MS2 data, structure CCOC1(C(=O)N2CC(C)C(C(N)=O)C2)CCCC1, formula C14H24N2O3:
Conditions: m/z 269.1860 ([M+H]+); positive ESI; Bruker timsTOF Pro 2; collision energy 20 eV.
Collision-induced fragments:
<peaks>
85.0655:10 = C5H9O+
95.0499:36 = C6H7O+
112.0762:9 = C6H10NO+
113.0967:30 = C7H13O+
129.1029:37 = C6H13N2O+
155.0824:15 = C7H11N2O2+
206.1185:17 = C12H16NO2+
223.1445:100 = C12H19N2O2+
</peaks>
